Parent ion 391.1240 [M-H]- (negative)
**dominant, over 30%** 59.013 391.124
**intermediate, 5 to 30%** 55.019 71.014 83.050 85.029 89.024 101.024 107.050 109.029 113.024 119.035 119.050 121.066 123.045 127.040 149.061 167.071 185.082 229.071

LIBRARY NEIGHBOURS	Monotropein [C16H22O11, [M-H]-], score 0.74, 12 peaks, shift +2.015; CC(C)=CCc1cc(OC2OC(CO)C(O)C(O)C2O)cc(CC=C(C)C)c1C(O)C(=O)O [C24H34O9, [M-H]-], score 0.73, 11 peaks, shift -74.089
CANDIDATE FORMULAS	C22H26Cl2O2 (+0.7 ppm), C16H24O11 (-1.5 ppm), C20H22ClFN2O3 (+2.5 ppm), C12H26ClFN4O5S (+4.2 ppm); 76 CHNOPSFCl formulas within 5 ppm
FORMULA	C16H24O11
FRAGMENTS	167.071 C9H11O3-; 149.061 C9H9O2-; 121.066 C8H9O-; 101.024 C4H5O3-; 89.024 C3H5O3-; 71.014 C3H3O2-; 59.013 C2H3O2-; 55.019 C3H3O-
DIAGNOSTIC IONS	59.013 = acetate or sugar cross-ring ion
CLASS	Prenol lipids
SMILES	CC1(O)CC(O)C2C(C(=O)O)=COC(OC3OC(CO)C(O)C(O)C3O)C21
NAME	Shanzhiside
REPORTED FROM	Gardenia jasminoides, Barleria lupulina, Phlomoides hamosa and 4 more
INSTRUMENT	Orbitrap ID-X, MSn scans merged into one pseudo-MS2
COLLISION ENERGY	NCE 20/40/45/60 merged
